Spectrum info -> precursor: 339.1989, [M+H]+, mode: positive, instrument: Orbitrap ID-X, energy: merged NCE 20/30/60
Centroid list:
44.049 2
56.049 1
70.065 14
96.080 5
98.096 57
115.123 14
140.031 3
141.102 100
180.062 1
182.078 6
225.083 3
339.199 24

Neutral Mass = 338.1918
Precursor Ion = C17H25F2N4O+
Fragments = 141.102 C7H13N2O+, 98.096 C6H12N+, 70.065 C4H8N+
Diagnostic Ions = 70.065 = pyrrolinium (proline/pyrrolidine immonium)
Formula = C17H24F2N4O
Rdbe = 7
Groups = tertiary amine, aniline nitrogen, urea, benzene ring, pyrrolidine, aryl fluoride
Smiles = CN1CCCC1CNC(=O)NC1CCN(c2ccc(F)cc2F)C1
